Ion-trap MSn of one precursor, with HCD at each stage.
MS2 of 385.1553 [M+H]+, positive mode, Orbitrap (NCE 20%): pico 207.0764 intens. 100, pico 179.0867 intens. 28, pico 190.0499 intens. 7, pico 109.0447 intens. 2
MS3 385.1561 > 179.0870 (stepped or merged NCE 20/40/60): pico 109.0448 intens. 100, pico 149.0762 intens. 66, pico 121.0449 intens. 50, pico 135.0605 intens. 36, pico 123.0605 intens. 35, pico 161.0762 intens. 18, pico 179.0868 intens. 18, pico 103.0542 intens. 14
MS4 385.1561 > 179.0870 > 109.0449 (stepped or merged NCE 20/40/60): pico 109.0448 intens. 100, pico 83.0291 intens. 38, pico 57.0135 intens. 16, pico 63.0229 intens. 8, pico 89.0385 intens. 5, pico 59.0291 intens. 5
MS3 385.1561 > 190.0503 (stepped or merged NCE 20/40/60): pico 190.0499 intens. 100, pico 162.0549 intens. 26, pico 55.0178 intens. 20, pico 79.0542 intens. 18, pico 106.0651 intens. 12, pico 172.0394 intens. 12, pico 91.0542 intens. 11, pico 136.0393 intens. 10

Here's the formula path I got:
C21H22FN2O4+ -(C10H10N2O3)-> C11H12FO+ -(C4H6O)-> C7H6F+
C21H22FN2O4+ -(C11H14FNO)-> C10H8NO3+
Question: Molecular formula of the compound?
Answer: C21H21FN2O4
Question: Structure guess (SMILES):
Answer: CC1Oc2c(cccc2C(=O)NC2(c3ccc(F)cc3)CCOCC2)NC1=O
